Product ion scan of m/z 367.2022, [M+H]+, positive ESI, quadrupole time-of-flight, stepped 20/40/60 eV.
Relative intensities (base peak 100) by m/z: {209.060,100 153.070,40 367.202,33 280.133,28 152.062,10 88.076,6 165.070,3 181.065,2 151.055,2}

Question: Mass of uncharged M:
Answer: 366.1943
Question: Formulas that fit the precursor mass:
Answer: C14H28ClFN6O2 (+0.8 ppm), C22H26N2O3 (+1.6 ppm), C19H30N2O3S (-7.6 ppm), C20H25F3N2O (+8.3 ppm); 51 CHNOPSFCl formulas within 10 ppm
Question: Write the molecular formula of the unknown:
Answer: C22H26N2O3
Question: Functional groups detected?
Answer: amide; tertiary amine; benzene ring; morpholine; furan
Question: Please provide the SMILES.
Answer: Cc1c(C(=O)NCC(C)(C)N2CCOCC2)oc2c1ccc1ccccc12
Question: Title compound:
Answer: 3-methyl-N-[2-methyl-2-(morpholin-4-yl)propyl]naphtho[1,2-b]furan-2-carboxamide
